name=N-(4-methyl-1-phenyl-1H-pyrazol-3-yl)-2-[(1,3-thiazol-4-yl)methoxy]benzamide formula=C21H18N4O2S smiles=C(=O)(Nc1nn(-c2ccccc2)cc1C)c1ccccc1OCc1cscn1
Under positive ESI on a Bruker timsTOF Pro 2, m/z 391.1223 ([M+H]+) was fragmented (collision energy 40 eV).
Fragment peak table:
373.113	2	C21H17N4OS+
271.101	8	C14H15N4S+
220.025	3
218.028	42	C11H8NO2S+
190.032	2	C10H8NOS+
174.103	6	C10H12N3+
173.095	7
162.038	2	C9H8NS+
133.029	6	C8H5O2+
121.029	4	C7H5O2+
100.002	5
98.006	100	C4H4NS+
70.995	7
